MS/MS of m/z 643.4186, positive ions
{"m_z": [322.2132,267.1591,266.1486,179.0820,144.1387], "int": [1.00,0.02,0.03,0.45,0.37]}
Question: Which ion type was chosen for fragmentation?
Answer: [2M+H]+
Question: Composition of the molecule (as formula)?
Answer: C17H27N3O3
Question: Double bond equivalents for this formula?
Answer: 6
Question: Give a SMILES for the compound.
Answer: Cc1nc(C(C)C)[nH]c(=O)c1C(=O)N1CCC(OCC(C)C)C1
Question: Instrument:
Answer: Bruker timsTOF Pro 2
Question: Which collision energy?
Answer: 40 eV
Question: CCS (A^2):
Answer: 261.8
